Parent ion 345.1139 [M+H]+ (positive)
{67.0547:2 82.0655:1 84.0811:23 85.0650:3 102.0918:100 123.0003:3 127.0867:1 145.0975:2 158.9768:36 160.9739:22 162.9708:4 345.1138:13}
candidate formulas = C11H19ClF2N4O4 (+1.0 ppm), C16H22Cl2N2O2 (+2.3 ppm), C17H19F3O2S (+2.4 ppm), C18H18FN2O2P (-6.9 ppm); 92 CHNOPSFCl formulas within 10 ppm
formula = C16H22Cl2N2O2
precursor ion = C16H23Cl2N2O2+
fragments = 158.9768 C7H5Cl2+; 123.0003 C7H4Cl+; 102.0918 C5H12NO+; 84.0811 C5H10N+
smiles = CCCC(NC(=O)N1CCCC1CO)c1ccc(Cl)c(Cl)c1
instrument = Bruker timsTOF Pro 2
collision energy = 20/40/60 eV combined
ccs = 186.7
